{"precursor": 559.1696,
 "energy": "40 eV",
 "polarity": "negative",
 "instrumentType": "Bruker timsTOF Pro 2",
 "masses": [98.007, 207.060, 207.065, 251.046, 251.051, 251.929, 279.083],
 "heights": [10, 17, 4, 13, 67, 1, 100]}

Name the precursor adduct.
[2M-H]-
Formula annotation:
C13H16N2O3S
Compound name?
2-{[1-(4-methyl-1,3-thiazol-2-yl)cyclobutyl]carbamoyl}cyclopropane-1-carboxylic acid
Resolved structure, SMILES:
C1CCC1(NC(=O)C1CC1C(=O)O)c1nc(C)cs1
